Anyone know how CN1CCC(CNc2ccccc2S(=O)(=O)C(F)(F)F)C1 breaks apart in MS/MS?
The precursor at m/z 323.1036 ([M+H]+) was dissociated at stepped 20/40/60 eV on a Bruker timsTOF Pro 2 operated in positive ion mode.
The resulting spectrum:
Tall [> 30 %]: 323.1041 [C13H18F3N2O2S+]. Medium [5–30 %]: 98.0967 [C6H12N+], 96.0810 [C6H10N+], 97.0886 [C6H11N+], 82.0651 [C5H8N+], 84.0807 [C5H10N+], 70.0653 [C4H8N+]. Short [≤ 5 %]: 104.0497 [C7H6N+], 238.0143 [C8H7F3NO2S+], 159.1049, 105.0581, 93.0577 [C6H7N+].
CCS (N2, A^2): 161.1
